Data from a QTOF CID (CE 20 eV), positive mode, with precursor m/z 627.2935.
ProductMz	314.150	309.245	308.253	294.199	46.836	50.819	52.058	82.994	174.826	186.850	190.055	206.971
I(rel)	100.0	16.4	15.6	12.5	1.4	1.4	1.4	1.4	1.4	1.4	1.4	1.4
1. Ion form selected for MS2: [2M+H]+
2. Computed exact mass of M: 313.1426
3. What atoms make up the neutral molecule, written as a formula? C17H19N3O3
4. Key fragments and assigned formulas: 314.150 C17H20N3O3+
